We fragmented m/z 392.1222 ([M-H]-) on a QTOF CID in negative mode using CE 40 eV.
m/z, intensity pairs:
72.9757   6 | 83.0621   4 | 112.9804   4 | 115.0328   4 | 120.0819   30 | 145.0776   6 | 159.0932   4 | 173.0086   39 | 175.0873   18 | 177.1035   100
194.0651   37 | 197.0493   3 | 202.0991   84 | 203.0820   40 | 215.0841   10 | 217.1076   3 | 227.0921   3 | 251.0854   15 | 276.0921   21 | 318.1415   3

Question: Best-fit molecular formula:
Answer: C17H23N5O2S2
Question: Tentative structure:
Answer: Cc1cccc(NC(=O)CNC(=O)CSc2nnc(NC(C)C)s2)c1C
